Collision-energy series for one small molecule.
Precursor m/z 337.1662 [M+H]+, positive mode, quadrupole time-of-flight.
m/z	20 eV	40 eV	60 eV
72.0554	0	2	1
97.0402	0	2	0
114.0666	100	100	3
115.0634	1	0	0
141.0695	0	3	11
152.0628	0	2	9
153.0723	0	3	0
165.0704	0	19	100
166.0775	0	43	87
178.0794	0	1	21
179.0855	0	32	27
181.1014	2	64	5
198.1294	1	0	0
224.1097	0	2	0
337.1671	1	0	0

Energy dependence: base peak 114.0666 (C4H8N3O+) at low CE -> 165.0704 (C13H9+) at high CE.
Q: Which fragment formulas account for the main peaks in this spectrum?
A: 181.1014 C14H13+, 179.0855 C14H11+, 178.0794 C14H10+, 166.0775 C13H10+, 165.0704 C13H9+, 114.0666 C4H8N3O+
Q: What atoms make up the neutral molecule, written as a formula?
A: C19H20N4O2
Q: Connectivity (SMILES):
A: Cc1nc(CNC(=O)NCCc2cccc(-c3ccccc3)c2)no1
